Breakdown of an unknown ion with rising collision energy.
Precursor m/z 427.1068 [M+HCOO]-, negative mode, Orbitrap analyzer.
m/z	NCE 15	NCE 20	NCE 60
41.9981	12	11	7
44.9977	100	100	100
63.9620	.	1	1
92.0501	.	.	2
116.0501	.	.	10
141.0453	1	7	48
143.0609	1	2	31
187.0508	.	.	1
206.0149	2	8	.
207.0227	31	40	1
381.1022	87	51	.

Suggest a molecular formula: C19H18N4O3S
SMILES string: NC(=O)C1CCN(S(=O)(=O)c2cnn(-c3ccccc3)c2)c2ccccc21
